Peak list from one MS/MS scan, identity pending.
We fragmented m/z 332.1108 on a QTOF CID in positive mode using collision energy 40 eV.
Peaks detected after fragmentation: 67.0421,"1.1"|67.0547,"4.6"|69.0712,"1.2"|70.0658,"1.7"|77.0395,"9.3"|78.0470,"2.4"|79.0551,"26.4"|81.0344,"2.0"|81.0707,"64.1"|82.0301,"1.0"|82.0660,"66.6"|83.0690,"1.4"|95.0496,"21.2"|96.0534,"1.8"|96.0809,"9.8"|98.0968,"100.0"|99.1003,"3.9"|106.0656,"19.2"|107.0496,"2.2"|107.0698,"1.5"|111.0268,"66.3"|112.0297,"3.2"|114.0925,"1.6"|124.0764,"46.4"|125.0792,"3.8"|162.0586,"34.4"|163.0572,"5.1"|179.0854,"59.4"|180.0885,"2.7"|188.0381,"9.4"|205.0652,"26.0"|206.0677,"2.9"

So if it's [M+H]+, the molecule itself is 332.1108 - 1.0073 = 331.1035 Da.
Elemental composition C13H21N3O3S2 (+3.3 ppm, RDBE 5), picked from 63 formulas within 10 ppm.
Here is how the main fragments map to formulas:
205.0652 C7H13N2O3S+, loss of C6H9NS
179.0854 C6H15N2O2S+, loss of C7H7NOS
162.0586 C6H12NO2S+, loss of C7H10N2OS
124.0764 C7H10NO+, loss of C6H12N2O2S2
111.0268 C6H7S+, loss of C7H15N3O3S
98.0968 C6H12N+, loss of C7H10N2O3S2
82.0660 C5H8N+, loss of C8H14N2O3S2
81.0707 C6H9+, loss of C7H13N3O3S2
79.0551 C6H7+, loss of C7H15N3O3S2
The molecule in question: 4-(sulfamoylmethyl)-N-[2-(thiophen-2-yl)ethyl]piperidine-1-carboxamide (C13H21N3O3S2), SMILES NS(=O)(=O)CC1CCN(C(=O)NCCc2cccs2)CC1.
